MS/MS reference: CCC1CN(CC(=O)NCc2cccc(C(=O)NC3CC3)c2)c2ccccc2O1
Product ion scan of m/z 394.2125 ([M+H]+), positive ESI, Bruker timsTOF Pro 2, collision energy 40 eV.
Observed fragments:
120.0452:22 134.0610:108 147.0688:57 160.0765:66 161.0842:64 163.0998:24 174.0919:37 176.1082:999
Collision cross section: 195.7
